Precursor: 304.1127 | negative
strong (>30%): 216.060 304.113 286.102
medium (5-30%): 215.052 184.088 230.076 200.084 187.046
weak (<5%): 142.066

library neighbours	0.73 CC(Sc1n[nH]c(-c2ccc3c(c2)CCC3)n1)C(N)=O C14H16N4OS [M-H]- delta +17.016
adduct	[M-H]-
candidate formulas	C7H21ClFN7OS (-0.4 ppm), C9H18F3N3O5 (+0.4 ppm), C15H19N3O2S (+0.6 ppm), C17H20ClNO2 (+5.6 ppm); 40 CHNOPSFCl formulas within 10 ppm
formula	C15H19N3O2S
fragments	286.102 C15H16N3OS-, 216.060 C11H10N3S-, 184.088 C11H10N3-
groups	alcohol, methoxy, thioether, benzene ring
smiles	COCC(O)CSc1n[nH]c(-c2ccc3c(c2)CCC3)n1
instrument	Bruker timsTOF Pro 2
collision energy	20/40/60 eV combined
ccs	180.8
